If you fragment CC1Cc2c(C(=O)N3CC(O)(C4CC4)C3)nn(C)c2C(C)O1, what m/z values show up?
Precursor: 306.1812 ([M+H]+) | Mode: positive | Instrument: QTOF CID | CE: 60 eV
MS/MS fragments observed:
strong, 30-100%: 149.072 [C8H9N2O+]. medium, 5-30%: 80.051 [C5H6N+] 193.098 [C10H13N2O2+] 94.067 [C6H8N+]. weak, 0-5%: 121.077 [C7H9N2+] 105.046 [C6H5N2+].
